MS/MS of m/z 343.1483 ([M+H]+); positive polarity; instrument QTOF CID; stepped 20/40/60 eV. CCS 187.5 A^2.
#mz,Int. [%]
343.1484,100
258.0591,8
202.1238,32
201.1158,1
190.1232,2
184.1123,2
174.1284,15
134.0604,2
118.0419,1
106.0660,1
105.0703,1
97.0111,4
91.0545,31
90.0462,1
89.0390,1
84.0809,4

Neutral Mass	342.1402
Precursor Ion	C19H23N2O2S+
Fragments	202.1238 C13H16NO+; 174.1284 C12H16N+; 91.0545 C7H7+
Diagnostic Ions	91.0545 = benzyl/tropylium; 84.0809 = tetrahydropyridinium (piperidine type)
Formula	C19H22N2O2S
Rdbe	10
Groups	amide; benzene ring; piperidine; thiophene
Smiles	O=C(Cc1ccsc1)NCc1ccc(C(=O)N2CCCCC2)cc1
